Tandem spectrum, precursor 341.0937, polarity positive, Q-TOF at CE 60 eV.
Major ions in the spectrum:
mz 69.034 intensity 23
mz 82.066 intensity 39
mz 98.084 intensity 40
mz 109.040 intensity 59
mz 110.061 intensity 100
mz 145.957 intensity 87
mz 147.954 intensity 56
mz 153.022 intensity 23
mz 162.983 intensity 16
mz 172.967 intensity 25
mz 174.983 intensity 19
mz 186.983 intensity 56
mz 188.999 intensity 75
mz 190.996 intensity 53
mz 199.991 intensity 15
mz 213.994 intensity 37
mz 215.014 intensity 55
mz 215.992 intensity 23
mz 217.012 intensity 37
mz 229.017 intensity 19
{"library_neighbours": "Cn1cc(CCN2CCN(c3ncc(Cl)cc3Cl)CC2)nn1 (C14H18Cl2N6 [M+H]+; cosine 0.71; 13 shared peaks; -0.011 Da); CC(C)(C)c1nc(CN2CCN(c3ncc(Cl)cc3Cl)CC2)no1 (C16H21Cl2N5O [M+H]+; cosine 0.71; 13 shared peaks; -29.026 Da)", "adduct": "[M+H]+", "candidate_formulas": "C15H18Cl2N4O (+1.9 ppm), C10H17FN4O6S (+3.4 ppm), C14H22Cl2O5 (+5.9 ppm), C10H20ClF3N2O3S (+8.5 ppm); 101 CHNOPSFCl formulas within 10 ppm", "formula": "C15H18Cl2N4O", "fragments": "215.014 C9H9Cl2N2+, 188.999 C7H7Cl2N2+, 186.983 C7H5Cl2N2+, 145.957 C5H2Cl2N+, 110.061 C6H8NO+, 109.040 C5H5N2O+, 98.084 C5H10N2+, 82.066 C5H8N+", "smiles": "Cc1nc(CN2CCN(c3ncc(Cl)cc3Cl)CC2)oc1C", "name": "1-(3,5-dichloropyridin-2-yl)-4-[(4,5-dimethyl-1,3-oxazol-2-yl)methyl]piperazine"}
